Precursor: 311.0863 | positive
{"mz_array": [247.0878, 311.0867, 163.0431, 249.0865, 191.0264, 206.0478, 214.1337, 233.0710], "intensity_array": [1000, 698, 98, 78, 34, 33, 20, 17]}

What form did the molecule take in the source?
[M+Na]+
Deduce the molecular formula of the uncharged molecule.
C12H20N2O2S2
Count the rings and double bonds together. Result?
4
Identify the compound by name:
2-tert-butyl-N-(2-methanesulfinylpropyl)-1,3-thiazole-4-carboxamide
What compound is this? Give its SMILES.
CC(CNC(=O)c1csc(C(C)(C)C)n1)S(C)=O
Instrument:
Bruker timsTOF Pro 2
Collision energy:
stepped 20/40/60 eV
CCS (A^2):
178.4
